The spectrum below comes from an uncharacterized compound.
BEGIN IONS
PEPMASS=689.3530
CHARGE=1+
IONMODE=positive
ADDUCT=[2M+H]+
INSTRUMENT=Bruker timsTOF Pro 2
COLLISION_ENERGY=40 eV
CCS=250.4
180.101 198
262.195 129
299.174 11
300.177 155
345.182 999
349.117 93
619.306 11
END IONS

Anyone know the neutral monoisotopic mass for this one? 344.1736. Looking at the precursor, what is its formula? C38H49N4O8+. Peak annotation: 345.182 C19H25N2O4+, 180.101 C10H14NO2+. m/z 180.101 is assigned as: C10H14NO2+. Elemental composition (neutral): C19H24N2O4. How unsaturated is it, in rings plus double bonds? 9. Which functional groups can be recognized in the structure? carboxylic acid; amide; benzene ring; piperidine. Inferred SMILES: C1CN(C(=O)C2CC2)CCC1C(=O)NC(Cc1ccccc1)C(=O)O.
